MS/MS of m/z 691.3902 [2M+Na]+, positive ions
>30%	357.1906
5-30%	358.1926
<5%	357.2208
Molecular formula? C17H26N4O3. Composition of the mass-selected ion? C34H52N8NaO6+. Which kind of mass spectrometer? Bruker timsTOF Pro 2. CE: 20 eV. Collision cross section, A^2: 260.9.
